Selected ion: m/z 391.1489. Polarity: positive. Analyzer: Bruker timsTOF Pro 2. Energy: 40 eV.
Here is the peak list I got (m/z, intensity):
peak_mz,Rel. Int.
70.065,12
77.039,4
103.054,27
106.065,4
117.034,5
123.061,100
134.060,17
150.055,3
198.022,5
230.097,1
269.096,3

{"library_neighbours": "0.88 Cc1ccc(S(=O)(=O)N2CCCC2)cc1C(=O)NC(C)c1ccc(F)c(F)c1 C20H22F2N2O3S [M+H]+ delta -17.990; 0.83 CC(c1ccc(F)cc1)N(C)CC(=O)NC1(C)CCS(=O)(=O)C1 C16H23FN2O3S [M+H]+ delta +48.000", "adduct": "[M+H]+", "formula": "C20H23FN2O3S", "fragments": "134.060 C8H8NO+, 123.061 C8H8F+, 103.054 C8H7+", "diagnostic_ions": "77.039 = phenyl, 70.065 = pyrrolinium (proline/pyrrolidine immonium)", "name": "N-[1-(4-fluorophenyl)ethyl]-2-methyl-5-(pyrrolidine-1-sulfonyl)benzamide", "smiles": "Cc1ccc(S(=O)(=O)N2CCCC2)cc1C(=O)NC(C)c1ccc(F)cc1"}
